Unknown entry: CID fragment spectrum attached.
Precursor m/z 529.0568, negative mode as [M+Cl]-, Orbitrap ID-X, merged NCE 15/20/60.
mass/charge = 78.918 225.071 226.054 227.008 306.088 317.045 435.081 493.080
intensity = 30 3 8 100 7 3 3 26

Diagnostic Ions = 78.918 = bromide
Formula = C22H27BrN2O4S
Smiles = Cc1cc(OCC(=O)Nc2ccc(S(=O)(=O)N3CCCC3)cc2)c(C(C)C)cc1Br
Name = 2-(4-bromo-2-isopropyl-5-methylphenoxy)-N-[4-(1-pyrrolidinylsulfonyl)phenyl]acetamide
